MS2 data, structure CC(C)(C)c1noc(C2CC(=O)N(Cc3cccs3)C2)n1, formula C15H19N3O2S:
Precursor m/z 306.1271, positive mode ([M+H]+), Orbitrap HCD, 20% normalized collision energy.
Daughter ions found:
over 30%:
222.1238 / 97.0102
5 to 30%:
57.0695
